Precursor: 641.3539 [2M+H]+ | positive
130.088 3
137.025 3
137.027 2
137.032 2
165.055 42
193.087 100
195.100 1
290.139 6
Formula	C17H24N2O4
Precursor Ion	C34H49N4O8+
Smiles	CCOc1ccc(C(=O)NC2CCC(=O)N(C)C2)cc1OCC
Name	3,4-diethoxy-N-(1-methyl-6-oxopiperidin-3-yl)benzamide
Instrument	Bruker timsTOF Pro 2
Collision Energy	60 eV
Ccs	243.5
